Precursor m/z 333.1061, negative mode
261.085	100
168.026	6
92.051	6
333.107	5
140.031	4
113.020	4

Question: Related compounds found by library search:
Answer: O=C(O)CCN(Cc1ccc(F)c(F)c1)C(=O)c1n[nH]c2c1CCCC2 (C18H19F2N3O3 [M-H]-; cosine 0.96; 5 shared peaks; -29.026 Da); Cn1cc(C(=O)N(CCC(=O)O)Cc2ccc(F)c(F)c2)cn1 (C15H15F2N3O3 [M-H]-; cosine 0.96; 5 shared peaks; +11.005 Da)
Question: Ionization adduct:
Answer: [M-H]-
Question: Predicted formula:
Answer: C17H16F2N2O3
Question: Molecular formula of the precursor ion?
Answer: C17H15F2N2O3-
Question: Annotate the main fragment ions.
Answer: 261.085 C14H11F2N2O-; 168.026 C8H4F2NO-; 92.051 C6H6N-
Question: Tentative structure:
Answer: Cc1ccc(C(=O)N(CCC(=O)O)Cc2ccc(F)c(F)c2)cn1
Question: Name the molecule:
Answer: 3-{N-[(3,4-difluorophenyl)methyl]-1-(6-methylpyridin-3-yl)formamido}propanoic acid
Question: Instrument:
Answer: Bruker timsTOF Pro 2
Question: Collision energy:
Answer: 20/40/60 eV combined
Question: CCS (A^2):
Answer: 180.5
